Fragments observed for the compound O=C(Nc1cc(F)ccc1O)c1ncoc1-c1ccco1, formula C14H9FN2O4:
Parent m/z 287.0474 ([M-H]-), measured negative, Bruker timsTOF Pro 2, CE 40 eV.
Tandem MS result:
| m/z | rel. int. | ion |
|---|---|---|
| 104.014 | 2 | C6H2NO- |
| 105.022 | 5 | C6H3NO- |
| 134.025 | 4 | C7H4NO2- |
| 136.020 | 7 | C7H3FNO- |
| 152.016 | 100 | C7H3FNO2- |
CCS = 161.0
